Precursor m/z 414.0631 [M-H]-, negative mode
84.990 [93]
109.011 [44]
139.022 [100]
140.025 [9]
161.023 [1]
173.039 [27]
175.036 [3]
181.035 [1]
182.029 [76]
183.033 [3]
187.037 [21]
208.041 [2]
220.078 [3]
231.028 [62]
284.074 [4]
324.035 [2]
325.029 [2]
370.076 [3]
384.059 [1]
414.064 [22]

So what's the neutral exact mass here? 415.0701
Formula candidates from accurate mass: C18H16F3NO5S (+0.6 ppm), C15H24Cl2FN3OS2 (-4.4 ppm), C17H17F3N3O2PS (-6.6 ppm), C11H16F6N3O5P (-6.7 ppm), C21H12F3NO5 (+8.7 ppm); 234 CHNOPSFCl formulas within 10 ppm
Which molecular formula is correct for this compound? C18H16F3NO5S
Unsaturation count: 10
Enter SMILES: O=C(O)CC(NC(=O)c1cc2c(s1)CCOC2)c1ccc(OC(F)(F)F)cc1
MS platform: Bruker timsTOF Pro 2
Energy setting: 40 eV
Collision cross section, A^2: 200.8
